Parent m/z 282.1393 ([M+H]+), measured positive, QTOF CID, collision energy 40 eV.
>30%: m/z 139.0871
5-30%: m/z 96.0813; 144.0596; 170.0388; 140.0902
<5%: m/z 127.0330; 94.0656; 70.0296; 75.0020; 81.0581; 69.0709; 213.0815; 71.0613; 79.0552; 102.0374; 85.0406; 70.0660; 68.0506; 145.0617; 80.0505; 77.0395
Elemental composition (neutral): C12H19N5OS
Which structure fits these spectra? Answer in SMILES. CC(C)c1nnc(NC(=O)NCCN2CC=CC2)s1
Which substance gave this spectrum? 1-[2-(2,5-dihydro-1H-pyrrol-1-yl)ethyl]-3-[5-(propan-2-yl)-1,3,4-thiadiazol-2-yl]urea
